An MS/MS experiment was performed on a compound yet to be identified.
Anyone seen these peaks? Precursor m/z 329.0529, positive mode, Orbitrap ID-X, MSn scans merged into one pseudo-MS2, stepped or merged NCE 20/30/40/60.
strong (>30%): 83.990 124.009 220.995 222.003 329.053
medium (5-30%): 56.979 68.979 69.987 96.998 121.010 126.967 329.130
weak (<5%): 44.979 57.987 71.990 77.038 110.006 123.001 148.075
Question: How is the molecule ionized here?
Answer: [M+H]+
Question: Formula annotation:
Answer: C15H12N4OS2
Question: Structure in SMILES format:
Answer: Cc1ccc(OCc2nnc3sc(-c4cccs4)nn23)cc1
